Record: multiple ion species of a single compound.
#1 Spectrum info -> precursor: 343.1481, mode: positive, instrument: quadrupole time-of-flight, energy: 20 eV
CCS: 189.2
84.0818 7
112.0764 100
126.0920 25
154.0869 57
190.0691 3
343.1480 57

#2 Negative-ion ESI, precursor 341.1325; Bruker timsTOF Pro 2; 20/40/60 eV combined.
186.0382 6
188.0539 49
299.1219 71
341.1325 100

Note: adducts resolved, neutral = 342.1408 from 343.1481 as [M+H]+, 342.1398 from 341.1325 as [M-H]-.
formula	C19H22N2O2S
fragments	from the [M+H]+ precursor, 154.0869 C8H12NO2+, 126.0920 C7H12NO+, 112.0764 C6H10NO+, 84.0818 C5H10N+
smiles	CC(=O)N1CCC(C(=O)Nc2cccc(-c3sccc3C)c2)CC1
